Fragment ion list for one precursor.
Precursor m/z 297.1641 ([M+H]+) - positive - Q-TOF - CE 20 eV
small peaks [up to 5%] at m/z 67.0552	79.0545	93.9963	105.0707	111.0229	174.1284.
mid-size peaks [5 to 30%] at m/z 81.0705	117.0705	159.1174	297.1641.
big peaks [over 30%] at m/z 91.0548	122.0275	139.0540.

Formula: C15H24N2O2S
Smiles: CCN(C)S(=O)(=O)NCC1(Cc2ccccc2)CCC1
